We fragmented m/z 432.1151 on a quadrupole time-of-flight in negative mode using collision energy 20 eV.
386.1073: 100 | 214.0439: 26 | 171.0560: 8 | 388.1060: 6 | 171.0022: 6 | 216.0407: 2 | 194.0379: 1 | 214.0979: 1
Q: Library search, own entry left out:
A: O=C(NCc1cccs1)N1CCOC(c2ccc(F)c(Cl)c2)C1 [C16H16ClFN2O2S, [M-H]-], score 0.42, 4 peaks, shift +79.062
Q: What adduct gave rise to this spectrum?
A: [M+HCOO]-
Q: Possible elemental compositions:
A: C12H18ClN9O4 (-0.3 ppm), C13H19ClFN9S (+3.2 ppm), C15H17ClF3N7 (-4.4 ppm), C20H19ClFN3O2 (+4.9 ppm), C15H19F6N3S (-9.0 ppm); 128 CHNOPSFCl formulas within 10 ppm
Q: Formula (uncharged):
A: C20H19ClFN3O2
Q: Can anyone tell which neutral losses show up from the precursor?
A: CH2O2 (formic acid from the adduct) to 386.1073
Q: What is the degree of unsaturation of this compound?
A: 12
Q: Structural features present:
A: nitrile, urea, benzene ring, morpholine, aryl fluoride, aryl chloride
Q: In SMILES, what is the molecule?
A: CC(NC(=O)N1CCOC(c2ccc(F)c(Cl)c2)C1)c1cccc(C#N)c1
